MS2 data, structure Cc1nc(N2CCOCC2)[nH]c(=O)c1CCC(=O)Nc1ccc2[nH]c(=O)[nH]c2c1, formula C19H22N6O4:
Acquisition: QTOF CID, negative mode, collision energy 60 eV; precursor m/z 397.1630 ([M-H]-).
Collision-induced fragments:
Big peaks, > 30 %:
148.0518 [C7H6N3O-]
Mid-size peaks, 5–30 %:
120.0556 [C6H6N3-]; 147.0425; 147.0459
Small peaks, ≤ 5 %:
174.0305 [C8H4N3O2-]; 188.0842 [C10H10N3O-]; 233.0778
